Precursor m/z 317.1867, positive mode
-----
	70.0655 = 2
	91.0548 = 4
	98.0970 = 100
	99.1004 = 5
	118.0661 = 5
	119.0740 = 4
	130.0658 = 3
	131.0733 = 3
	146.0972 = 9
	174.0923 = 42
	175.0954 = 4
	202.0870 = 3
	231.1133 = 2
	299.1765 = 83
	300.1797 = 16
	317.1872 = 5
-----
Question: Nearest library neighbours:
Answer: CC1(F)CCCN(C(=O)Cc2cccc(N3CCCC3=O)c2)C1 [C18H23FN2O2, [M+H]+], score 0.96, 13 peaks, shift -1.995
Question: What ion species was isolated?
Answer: [M+H]+
Question: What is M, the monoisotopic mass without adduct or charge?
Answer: 316.1787
Question: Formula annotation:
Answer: C18H24N2O3
Question: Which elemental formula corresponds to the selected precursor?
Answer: C18H25N2O3+
Question: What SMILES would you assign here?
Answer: CC1(O)CCCN(C(=O)Cc2cccc(N3CCCC3=O)c2)C1
Question: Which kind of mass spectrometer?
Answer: Bruker timsTOF Pro 2
Question: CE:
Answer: 20/40/60 eV combined
Question: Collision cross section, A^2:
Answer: 173.3
